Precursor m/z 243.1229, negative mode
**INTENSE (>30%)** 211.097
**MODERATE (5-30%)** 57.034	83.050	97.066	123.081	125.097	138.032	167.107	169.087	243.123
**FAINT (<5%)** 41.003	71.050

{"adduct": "[M-H]-", "formula": "C12H20O5", "precursor_ion": "C12H19O5-", "np_class": "Fatty acids > Fatty Acids and Conjugates", "smiles": "C=C(C(=O)O)C(CCCCC(C)O)C(=O)OC", "name": "8-hydroxy-3-methoxycarbonyl-2-methylidenenonanoic acid", "reported_from": "Apiospora montagnei", "instrument": "Orbitrap ID-X", "collision_energy": "NCE 20/30/60 merged"}
